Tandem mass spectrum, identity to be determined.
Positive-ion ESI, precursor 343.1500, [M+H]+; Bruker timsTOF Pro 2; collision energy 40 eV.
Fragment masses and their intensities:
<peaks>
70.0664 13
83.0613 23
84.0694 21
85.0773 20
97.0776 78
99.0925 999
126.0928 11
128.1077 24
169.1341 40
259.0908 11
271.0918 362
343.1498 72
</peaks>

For [M+H]+ the neutral molecule weighs 343.1500 - 1.0073 = 342.1427.
Formula: C16H23FN2O3S, +4.0 ppm, RDBE 6 (one of 63 candidates at 10 ppm).
Main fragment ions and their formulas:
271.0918 C12H16FN2O2S+, loss of C4H8O
169.1341 C9H17N2O+, loss of C7H7FO2S
99.0925 C5H11N2+, loss of C11H13FO3S
97.0776 C5H9N2+, loss of C11H15FO3S
Fragments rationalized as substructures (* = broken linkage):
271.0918 *CN1CCN(S(=O)(=O)c2cc(C)cc(F)c2)CC1
169.1341 *N1CCN(CC2CCOC2)CC1
99.0925 *CN1CCN(*)CC1
97.0776 *CN1CCN(*)CC1
Final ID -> Cc1cc(F)cc(S(=O)(=O)N2CCN(CC3CCOC3)CC2)c1 | C16H23FN2O3S
